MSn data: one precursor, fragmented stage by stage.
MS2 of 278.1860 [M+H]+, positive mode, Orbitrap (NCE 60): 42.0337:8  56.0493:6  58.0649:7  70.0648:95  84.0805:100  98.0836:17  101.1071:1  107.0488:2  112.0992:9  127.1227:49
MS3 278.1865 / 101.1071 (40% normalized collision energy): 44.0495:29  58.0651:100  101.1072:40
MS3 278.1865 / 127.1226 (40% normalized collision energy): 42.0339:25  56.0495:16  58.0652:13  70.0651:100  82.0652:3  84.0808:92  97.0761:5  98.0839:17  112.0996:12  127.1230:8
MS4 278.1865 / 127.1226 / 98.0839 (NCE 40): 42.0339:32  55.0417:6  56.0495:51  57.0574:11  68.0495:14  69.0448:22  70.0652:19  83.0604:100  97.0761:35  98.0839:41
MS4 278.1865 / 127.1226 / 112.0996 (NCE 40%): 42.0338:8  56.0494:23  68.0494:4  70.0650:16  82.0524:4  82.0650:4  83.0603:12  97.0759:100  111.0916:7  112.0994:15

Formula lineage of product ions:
C15H24N3O2+, minus C10H11NO2 gives C5H13N2+
C15H24N3O2+, minus C8H9NO2 gives C7H15N2+, minus C2H5 gives C5H10N2+
C15H24N3O2+, minus C8H9NO2 gives C7H15N2+, minus CH3 gives C6H12N2+
1. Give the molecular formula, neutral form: C15H23N3O2
2. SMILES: CC(C(=O)NCc1cccc(O)c1)N1CCN(C)CC1
